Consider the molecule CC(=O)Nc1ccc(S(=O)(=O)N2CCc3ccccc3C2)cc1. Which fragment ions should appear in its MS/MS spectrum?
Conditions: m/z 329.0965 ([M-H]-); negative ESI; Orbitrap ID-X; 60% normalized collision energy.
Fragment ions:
155.004:2[C6H5NO2S-] 149.047:41 136.040:5 134.060:3[C8H8NO-] 134.024:15 133.052:100[C8H7NO-] 122.024:19 118.029:3[C7H4NO-] 107.037:3 106.029:2 94.029:8 92.050:11[C6H6N-] 91.042:3[C6H5N-]
